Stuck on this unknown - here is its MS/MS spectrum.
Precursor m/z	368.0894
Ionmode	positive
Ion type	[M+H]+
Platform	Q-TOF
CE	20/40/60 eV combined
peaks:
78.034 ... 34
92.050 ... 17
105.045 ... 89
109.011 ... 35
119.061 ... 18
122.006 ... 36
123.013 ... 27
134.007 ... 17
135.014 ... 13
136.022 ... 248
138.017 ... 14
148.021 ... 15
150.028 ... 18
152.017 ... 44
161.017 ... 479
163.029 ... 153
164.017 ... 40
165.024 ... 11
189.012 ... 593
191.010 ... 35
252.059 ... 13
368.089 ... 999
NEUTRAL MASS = 367.0813
PRECURSOR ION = C19H18N3OS2+
FRAGMENTS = 189.012 C9H5N2OS+; 164.017 C8H6NOS+; 161.017 C8H5N2S+; 152.017 C7H6NOS+; 136.022 C7H6NS+; 122.006 C6H4NS+; 109.011 C6H5S+; 78.034 C5H4N+
FORMULA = C19H17N3OS2
RDBE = 13
GROUPS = amide; thioether; benzene ring; pyridine; thiazole
SMILES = CC1CCN(C(=O)c2cnc(-c3ccccn3)s2)c2ccccc2S1
NAME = 2-methyl-5-[2-(pyridin-2-yl)-1,3-thiazole-5-carbonyl]-2,3,4,5-tetrahydro-1,5-benzothiazepine
